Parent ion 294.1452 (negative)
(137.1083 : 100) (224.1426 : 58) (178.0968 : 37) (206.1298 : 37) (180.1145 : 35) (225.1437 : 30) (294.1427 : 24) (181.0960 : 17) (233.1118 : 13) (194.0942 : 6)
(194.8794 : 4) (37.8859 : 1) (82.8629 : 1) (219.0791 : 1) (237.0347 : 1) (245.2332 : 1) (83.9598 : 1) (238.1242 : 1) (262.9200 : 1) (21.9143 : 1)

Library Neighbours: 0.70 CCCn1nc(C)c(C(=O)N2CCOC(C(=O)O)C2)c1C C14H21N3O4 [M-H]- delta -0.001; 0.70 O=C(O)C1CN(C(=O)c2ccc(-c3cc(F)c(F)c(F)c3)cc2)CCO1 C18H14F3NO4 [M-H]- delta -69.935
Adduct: [M-H]-
Neutral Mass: 295.1532
Candidate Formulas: C8H22N7O3P (+1.0 ppm), C14H21N3O4 (-2.5 ppm), C14H24ClF2NO (+3.5 ppm), C12H20F3N3O2 (+5.8 ppm), C15H17N7 (-7.0 ppm); 20 CHNOPSFCl formulas within 10 ppm
Formula: C14H21N3O4
Fragments: 178.0968 C9H12N3O-; 137.1083 C8H13N2-
Groups: carboxylic acid; amide; morpholine; pyrazole
Smiles: CCn1cc(C(=O)N2CCOC(C(=O)O)C2)c(C(C)C)n1
Name: 4-[1-ethyl-3-(propan-2-yl)-1H-pyrazole-4-carbonyl]morpholine-2-carboxylic acid
Instrument: Bruker timsTOF Pro 2
Collision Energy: 40 eV
Ccs: 173.7
